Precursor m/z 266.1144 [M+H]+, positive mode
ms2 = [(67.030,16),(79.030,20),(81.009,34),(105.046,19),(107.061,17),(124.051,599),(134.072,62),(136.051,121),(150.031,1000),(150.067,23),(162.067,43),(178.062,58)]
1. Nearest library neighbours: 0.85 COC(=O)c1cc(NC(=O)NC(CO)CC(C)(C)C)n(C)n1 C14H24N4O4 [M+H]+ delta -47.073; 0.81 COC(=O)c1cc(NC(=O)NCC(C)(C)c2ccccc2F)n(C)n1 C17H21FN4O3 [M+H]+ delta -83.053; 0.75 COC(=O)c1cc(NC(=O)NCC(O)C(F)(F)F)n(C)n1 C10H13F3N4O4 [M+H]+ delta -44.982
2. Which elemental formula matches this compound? C12H15N3O4
3. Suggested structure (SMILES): C#CCOCCC(=O)Nc1cc(C(=O)OC)nn1C
4. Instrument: Bruker timsTOF Pro 2
5. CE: 40 eV
6. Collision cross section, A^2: 160.5
